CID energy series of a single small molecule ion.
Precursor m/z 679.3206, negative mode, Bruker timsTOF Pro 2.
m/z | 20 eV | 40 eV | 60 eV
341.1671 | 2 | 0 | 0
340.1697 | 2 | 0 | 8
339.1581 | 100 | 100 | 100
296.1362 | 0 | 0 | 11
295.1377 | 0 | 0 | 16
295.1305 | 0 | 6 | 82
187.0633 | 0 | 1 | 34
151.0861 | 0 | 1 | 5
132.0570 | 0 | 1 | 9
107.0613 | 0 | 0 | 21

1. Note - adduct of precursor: [2M-H]-
2. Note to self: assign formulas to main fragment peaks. 339.1581 C17H19N6O2-, 295.1305 C15H15N6O-, 187.0633 C9H7N4O-, 107.0613 C6H7N2-
3. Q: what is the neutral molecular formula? C17H20N6O2
4. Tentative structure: Cc1ccc2nnc(CNC(=O)c3n[nH]c4c3CC(C)OC4C)n2c1
